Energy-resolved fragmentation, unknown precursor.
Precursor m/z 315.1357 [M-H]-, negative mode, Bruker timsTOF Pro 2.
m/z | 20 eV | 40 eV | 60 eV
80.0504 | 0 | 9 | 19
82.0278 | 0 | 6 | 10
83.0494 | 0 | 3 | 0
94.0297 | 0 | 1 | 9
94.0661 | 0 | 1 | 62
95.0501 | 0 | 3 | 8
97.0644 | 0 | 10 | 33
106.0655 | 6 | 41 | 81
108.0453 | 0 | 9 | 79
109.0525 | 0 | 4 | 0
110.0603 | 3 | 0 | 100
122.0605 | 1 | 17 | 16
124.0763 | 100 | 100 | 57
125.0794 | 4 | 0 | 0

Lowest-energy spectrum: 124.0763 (C7H10NO-) on top. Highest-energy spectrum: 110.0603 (C6H8NO-) on top.
FORMULA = C17H20N2O4
SMILES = CC(C)c1cnc(CN2CCOc3ccccc3C2C(=O)O)o1
NAME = 4-{[5-(propan-2-yl)-1,3-oxazol-2-yl]methyl}-2,3,4,5-tetrahydro-1,4-benzoxazepine-5-carboxylic acid
